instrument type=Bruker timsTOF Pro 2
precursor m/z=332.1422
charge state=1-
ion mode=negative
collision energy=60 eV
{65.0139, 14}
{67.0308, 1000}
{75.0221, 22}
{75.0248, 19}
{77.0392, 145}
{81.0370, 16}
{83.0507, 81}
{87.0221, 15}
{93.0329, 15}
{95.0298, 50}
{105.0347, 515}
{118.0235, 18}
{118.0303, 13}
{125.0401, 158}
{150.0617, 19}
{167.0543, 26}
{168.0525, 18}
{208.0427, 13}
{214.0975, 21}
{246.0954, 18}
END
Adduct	[M-H]-
Neutral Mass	333.1489
Formula	C17H20FN3O3
Rdbe	9
Smiles	O=C(NC1CC(Cn2cccn2)CC1O)c1ccc(CO)c(F)c1
